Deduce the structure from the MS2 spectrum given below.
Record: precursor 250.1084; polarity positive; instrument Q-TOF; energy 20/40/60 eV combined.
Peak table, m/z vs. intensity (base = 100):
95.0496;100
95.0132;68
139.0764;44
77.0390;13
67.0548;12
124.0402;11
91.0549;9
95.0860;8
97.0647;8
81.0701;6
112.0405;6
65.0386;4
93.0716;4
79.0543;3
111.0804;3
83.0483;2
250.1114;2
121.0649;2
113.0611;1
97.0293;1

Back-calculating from [M+H-H2O]+, 250.1084 + 17.0033 yields a neutral mass of 267.1117 Da.
There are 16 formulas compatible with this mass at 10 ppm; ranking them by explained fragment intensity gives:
C13H17NO5 +3.8 ppm, 100%
C7H18N5O4P +7.7 ppm, 100%
C8H15F2N5O3 -9.8 ppm, 100%
C11H14FN5O2 -5.5 ppm, 98%
C12H18N3O2P -7.4 ppm, 94%
Result: C13H17NO5 (+3.8 ppm, RDBE 6). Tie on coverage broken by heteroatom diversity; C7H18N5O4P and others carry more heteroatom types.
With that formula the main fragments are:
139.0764 C8H11O2+, loss of C5H5NO2
124.0402 C6H6NO2+, loss of C7H10O2
97.0647 C6H9O+, loss of C7H7NO3
95.0860 C7H11+, loss of C6H5NO4
95.0496 C6H7O+, loss of C7H9NO3
95.0132 C5H3O2+, loss of C8H13NO2
91.0549 C7H7+, loss of C6H9NO4
77.0390 C6H5+, loss of C7H11NO4
67.0548 C5H7+, loss of C8H9NO4
Confirmed: O=C(NCC(C(=O)O)C1CCOCC1)c1ccco1 (C13H17NO5).
